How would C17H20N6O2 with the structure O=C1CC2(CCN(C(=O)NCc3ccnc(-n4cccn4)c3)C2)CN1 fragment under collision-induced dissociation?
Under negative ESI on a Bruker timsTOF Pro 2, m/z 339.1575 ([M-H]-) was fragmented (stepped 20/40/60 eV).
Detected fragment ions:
dominant (above 30% of base peak):
339.1583 [C17H19N6O2-]; 199.0628 [C10H7N4O-]; 144.0562 [C8H6N3-]
minor (below 5%):
137.0714 [C7H9N2O-]
Collision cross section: 186.9
